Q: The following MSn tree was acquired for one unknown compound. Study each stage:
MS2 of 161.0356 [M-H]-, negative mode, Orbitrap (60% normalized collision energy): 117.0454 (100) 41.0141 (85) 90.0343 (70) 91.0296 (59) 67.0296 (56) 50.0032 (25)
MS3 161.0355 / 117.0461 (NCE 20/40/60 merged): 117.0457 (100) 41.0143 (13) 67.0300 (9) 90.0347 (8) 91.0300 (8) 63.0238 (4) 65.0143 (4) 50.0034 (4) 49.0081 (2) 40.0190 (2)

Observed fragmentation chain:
C8H5N2O2-, minus CO2 gives C7H5N2-
formula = C8H6N2O2
smiles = O=C(O)c1ccc2cncn2c1
